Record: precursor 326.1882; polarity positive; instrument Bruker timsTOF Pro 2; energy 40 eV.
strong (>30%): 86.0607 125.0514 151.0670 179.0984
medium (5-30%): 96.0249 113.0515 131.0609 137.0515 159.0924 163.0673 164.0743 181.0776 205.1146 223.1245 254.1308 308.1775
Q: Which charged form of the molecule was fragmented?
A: [M+H]+
Q: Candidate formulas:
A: C16H24FN3O3 (+2.3 ppm), C16H27ClF3N (+7.7 ppm), C11H22F3N7O (-8.8 ppm); 27 CHNOPSFCl formulas within 10 ppm
Q: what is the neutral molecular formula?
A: C16H24FN3O3
Q: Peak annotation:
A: 254.1308 C12H17FN3O2+, 223.1245 C12H16FN2O+, 179.0984 C10H12FN2+, 151.0670 C8H8FN2+, 137.0515 C7H6FN2+, 125.0514 C6H6FN2+, 96.0249 C5H3FN+, 86.0607 C4H8NO+
Q: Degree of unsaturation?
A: 6
Q: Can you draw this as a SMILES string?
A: CN(C)C(=O)COCC1CN(c2ncccc2F)CC(C)(C)O1
